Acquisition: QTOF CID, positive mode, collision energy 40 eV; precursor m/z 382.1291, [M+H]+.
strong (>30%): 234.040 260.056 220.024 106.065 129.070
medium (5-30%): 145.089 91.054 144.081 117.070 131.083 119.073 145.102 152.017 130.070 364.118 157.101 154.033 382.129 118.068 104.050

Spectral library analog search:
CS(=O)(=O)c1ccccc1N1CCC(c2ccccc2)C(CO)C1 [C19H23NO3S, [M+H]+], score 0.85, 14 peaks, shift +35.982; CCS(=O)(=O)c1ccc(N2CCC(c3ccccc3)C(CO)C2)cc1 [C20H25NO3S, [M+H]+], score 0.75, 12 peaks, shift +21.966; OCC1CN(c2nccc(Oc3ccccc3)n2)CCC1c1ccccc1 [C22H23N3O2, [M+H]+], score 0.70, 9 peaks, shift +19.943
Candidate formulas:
C13H27Cl2F2N3OS (-0.5 ppm), C19H21F2NO3S (+2.1 ppm), C20H14F3N5 (+4.4 ppm), C25H19NOS (+8.1 ppm), C11H23N7O4S2 (-9.1 ppm); 117 CHNOPSFCl formulas within 10 ppm
Which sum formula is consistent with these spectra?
C19H21F2NO3S
Fragment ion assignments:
260.056 C11H12F2NO2S+, 234.040 C9H10F2NO2S+, 220.024 C8H8F2NO2S+
Substructures:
sulfone; alcohol; aniline nitrogen; benzene ring; piperidine
Connectivity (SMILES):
O=S(=O)(c1ccccc1N1CCC(c2ccccc2)C(CO)C1)C(F)F
